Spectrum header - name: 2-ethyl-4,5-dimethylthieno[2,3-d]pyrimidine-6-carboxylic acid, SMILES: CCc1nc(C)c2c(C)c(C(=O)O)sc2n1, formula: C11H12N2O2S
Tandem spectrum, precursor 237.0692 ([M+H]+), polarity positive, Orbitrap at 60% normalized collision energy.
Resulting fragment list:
intense [over 30%]: m/z 222.046 [C10H10N2O2S+] / 193.080 [C10H13N2S+] / 178.056 [C9H10N2S+]
moderate [5 to 30%]: m/z 237.070 [C11H13N2O2S+] / 191.064 [C10H11N2S+] / 177.048 [C9H9N2S+] / 176.040 [C9H8N2S+] / 163.033 [C8H7N2S+] / 145.076 / 137.029 / 136.022 / 135.014 / 122.006 / 94.995
faint [up to 5%]: m/z 150.037 / 138.037
